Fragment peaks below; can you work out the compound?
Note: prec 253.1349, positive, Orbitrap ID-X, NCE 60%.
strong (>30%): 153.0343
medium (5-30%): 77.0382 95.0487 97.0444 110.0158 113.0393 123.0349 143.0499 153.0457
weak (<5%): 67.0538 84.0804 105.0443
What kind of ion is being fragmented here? [M+H]+. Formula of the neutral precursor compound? C13H17FN2O2. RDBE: 6. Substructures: amide; methoxy; primary amine; benzene ring; aryl fluoride. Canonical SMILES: c1(C(=O)NCC2(CN)CC2)ccc(OC)c(F)c1.
